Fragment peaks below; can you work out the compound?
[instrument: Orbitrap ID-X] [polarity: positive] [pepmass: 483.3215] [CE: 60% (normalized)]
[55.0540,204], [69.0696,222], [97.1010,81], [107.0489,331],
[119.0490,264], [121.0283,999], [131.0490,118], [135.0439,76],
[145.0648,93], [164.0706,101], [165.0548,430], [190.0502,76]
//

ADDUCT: [M]+
FORMULA: C29H43N2O4+
NAME: Otilonium
SMILES: CCCCCCCCOc1ccccc1C(=O)Nc1ccc(C(=O)OCC[N+](C)(CC)CC)cc1
